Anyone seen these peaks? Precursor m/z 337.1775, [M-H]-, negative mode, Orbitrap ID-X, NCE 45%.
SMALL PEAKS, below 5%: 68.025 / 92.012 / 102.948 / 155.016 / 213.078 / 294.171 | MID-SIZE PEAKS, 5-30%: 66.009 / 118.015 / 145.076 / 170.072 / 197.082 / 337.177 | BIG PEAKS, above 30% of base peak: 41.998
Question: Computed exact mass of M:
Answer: 338.1855
Question: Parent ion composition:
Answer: C18H21N6O-
Question: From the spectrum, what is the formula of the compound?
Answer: C18H22N6O
Question: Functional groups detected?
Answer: aniline nitrogen, benzene ring, piperidine
Question: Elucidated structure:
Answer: Cc1cccc(Nc2nc3nonc3nc2N2CCC(C)CC2)c1C
